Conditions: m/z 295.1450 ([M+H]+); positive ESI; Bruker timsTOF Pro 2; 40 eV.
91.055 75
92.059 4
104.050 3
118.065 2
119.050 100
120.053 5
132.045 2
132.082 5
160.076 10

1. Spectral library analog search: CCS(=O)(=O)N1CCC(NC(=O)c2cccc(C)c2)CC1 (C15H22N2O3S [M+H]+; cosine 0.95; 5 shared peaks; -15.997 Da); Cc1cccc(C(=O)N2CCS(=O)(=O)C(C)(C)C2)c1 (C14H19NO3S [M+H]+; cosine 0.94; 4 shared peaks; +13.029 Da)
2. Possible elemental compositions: C10H20ClFN6O (+2.1 ppm), C18H18N2O2 (+3.0 ppm), C15H22ClF3 (+5.1 ppm), C14H24ClFO3 (-7.1 ppm), C15H22N2O2S (-8.4 ppm); 24 CHNOPSFCl formulas within 10 ppm
3. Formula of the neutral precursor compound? C18H18N2O2
4. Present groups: amide; lactam; benzene ring
5. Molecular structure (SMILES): Cc1cccc(C(=O)NC2CCN(c3ccccc3)C2=O)c1
6. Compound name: 3-methyl-N-(2-oxo-1-phenylpyrrolidin-3-yl)benzamide
